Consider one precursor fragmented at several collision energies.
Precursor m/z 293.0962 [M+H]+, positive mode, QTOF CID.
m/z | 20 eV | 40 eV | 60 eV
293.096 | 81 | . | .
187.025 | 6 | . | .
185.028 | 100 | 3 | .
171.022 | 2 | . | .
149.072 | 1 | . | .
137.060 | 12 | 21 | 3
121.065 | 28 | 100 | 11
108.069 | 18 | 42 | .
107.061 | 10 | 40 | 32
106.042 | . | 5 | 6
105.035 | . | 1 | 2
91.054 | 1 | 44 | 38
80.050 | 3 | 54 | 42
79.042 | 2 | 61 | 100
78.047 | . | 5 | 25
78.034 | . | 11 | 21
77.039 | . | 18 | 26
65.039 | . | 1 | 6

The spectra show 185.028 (C8H9O3S+) as the strongest signal at low energy, with 79.042 (C5H5N+) taking its place at high energy.
{"fragments": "185.028 C8H9O3S+; 121.065 C8H9O+; 108.069 C6H8N2+; 107.061 C6H7N2+; 91.054 C7H7+; 80.050 C5H6N+; 79.042 C5H5N+; 78.047 C6H6+", "formula": "C14H16N2O3S", "smiles": "c1cc(OC)cc(C)c1S(=O)(=O)N(C)c1ccccn1"}
